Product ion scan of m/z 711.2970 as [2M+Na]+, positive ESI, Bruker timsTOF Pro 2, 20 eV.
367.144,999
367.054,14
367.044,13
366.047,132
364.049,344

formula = C19H21FN2O3
